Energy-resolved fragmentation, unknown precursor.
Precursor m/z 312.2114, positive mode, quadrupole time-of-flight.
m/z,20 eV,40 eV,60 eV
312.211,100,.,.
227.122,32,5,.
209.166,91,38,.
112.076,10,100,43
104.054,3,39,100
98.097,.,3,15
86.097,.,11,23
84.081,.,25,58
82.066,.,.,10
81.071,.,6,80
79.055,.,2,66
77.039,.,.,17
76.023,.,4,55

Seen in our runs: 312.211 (C16H30N3OS+) tops the low-energy scan, 104.054 (C4H10NS+) tops the high-energy scan.
Anyone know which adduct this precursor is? [M+H]+. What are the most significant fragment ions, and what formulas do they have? 227.122 C11H19N2OS+, 209.166 C12H21N2O+, 112.076 C6H10NO+, 104.054 C4H10NS+, 98.097 C6H12N+, 86.097 C5H12N+, 84.081 C5H10N+, 81.071 C6H9+. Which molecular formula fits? C16H29N3OS. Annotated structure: CN(C(=O)NCC1(N2CCSCC2)CCCC1)C1CCC1.
